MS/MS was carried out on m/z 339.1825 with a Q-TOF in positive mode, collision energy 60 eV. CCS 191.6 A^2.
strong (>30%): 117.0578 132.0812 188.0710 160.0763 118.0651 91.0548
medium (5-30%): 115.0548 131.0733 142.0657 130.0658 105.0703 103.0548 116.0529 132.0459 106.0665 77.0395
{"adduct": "[M+H]+", "formula": "C19H22N4O2", "smiles": "Cc1ccc(NC(=O)c2ccc3c(c2)CCC(=O)N3C)c(N(C)C)n1"}
